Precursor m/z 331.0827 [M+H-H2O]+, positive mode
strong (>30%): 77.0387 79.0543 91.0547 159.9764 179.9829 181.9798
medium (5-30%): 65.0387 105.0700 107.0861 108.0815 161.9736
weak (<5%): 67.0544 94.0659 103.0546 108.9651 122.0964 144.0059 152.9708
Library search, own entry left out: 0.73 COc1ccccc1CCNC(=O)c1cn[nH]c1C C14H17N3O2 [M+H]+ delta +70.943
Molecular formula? C15H16ClF3N2O2
Peak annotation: 179.9829 C6H2ClF3N+, 159.9764 C6HClF2N+, 91.0547 C7H7+, 79.0543 C6H7+, 77.0387 C6H5+
Which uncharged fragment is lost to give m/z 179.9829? C9H13NO
Can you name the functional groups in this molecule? amide, alcohol, pyridine, trifluoromethyl, aryl chloride
Suggested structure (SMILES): O=C(NCC1(C2(O)CCC2)CC1)c1ncc(C(F)(F)F)cc1Cl
MS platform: Bruker timsTOF Pro 2
Which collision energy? 60 eV
Collision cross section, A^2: 168.2
